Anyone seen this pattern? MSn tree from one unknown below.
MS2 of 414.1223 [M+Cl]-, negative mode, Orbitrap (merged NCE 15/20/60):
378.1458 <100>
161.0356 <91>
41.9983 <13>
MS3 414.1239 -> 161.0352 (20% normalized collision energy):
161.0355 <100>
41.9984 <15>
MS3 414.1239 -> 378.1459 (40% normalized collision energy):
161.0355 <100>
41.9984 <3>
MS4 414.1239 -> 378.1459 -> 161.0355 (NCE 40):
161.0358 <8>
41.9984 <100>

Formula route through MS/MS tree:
C21H21ClN3O4- -(C13H16ClNO2)-> C8H5N2O2-
C21H21ClN3O4- -(ClH)-> C21H20N3O4- -(C13H15NO2)-> C8H5N2O2-
Formula	C21H21N3O4
Smiles	COc1cccc(C2(NC(=O)CCn3c(=O)[nH]c(=O)c4ccccc43)CC2)c1
